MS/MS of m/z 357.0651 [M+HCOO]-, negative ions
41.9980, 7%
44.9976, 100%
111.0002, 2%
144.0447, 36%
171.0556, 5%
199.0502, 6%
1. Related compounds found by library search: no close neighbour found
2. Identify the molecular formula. C17H13ClN2O2
3. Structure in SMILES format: O=C(NCc1cncc(-c2ccco2)c1)c1cccc(Cl)c1
4. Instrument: Orbitrap ID-X
5. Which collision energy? NCE 60%
